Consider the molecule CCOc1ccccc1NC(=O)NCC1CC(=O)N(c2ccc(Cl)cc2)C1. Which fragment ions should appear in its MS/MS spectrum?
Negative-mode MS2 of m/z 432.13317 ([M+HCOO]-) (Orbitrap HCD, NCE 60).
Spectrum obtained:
41.99802	30	CNO-
44.99766	54
107.03702	37
108.04485	100	C6H6NO-
126.01089	10
136.07608	2
166.04204	21
223.06340	19	C11H12ClN2O-
